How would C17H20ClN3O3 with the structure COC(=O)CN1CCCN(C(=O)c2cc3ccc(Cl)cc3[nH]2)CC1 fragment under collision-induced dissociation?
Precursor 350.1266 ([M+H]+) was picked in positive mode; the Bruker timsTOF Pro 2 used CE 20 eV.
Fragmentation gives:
strong (>30%): 173.1293 [C8H17N2O2+] 350.1270 [C17H21ClN3O3+]
medium (5-30%): 235.0638 [C12H12ClN2O+] 171.0771 [C7H11N2O3+] 199.1084 [C9H15N2O3+] 178.0057 [C9H5ClNO+]
weak (<5%): 116.0714 [C5H10NO2+] 130.0874 [C6H12NO2+] 171.1131 [C8H15N2O2+] 290.1066 [C15H17ClN3O+] 128.0710 [C6H10NO2+]
Ion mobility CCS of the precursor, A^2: 186.1
